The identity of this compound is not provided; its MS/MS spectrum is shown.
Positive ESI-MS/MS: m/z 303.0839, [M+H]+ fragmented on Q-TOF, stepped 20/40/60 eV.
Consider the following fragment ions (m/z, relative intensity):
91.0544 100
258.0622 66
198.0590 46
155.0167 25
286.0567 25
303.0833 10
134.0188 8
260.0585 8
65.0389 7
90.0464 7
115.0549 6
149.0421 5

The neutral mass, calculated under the [M+H]+ assumption, is 303.0839 - 1.0073 = 302.0766 Da.
There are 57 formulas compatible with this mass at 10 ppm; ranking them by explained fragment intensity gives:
C10H12F2N6OS +1.6 ppm, 97%
C12H18N2O3S2 +2.4 ppm, 97%
C13H11FN6S +5.4 ppm, 76%
Parsimony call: C12H18N2O3S2 (+2.4 ppm, RDBE 5) beats C10H12F2N6OS, which covers the fragments equally but needs more heteroatom kinds.
Peak-by-peak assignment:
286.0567 C12H16NO3S2+, loss of ammonia (H3N)
258.0622 C11H16NO2S2+, loss of formamide (or NH3 + CO) (CH3NO)
198.0590 C9H12NO2S+, loss of C3H7NOS
155.0167 C7H7O2S+, loss of C5H12N2OS
91.0544 C7H7+, loss of C5H12N2O3S2; benzyl/tropylium
Structural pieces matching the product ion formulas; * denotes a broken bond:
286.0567 *C(=O)C(C)SCc1cccc(S(=O)(=O)N(C)C)c1
258.0622 *C(C)SCc1cccc(S(=O)(=O)N(C)C)c1
198.0590 *Cc1cccc(S(=O)(=O)N(C)C)c1
155.0167 *Cc1cccc(S(*)(=O)=O)c1
Annotated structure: 2-({[3-(dimethylsulfamoyl)phenyl]methyl}sulfanyl)propanamide (C12H18N2O3S2), CC(SCc1cccc(S(=O)(=O)N(C)C)c1)C(N)=O
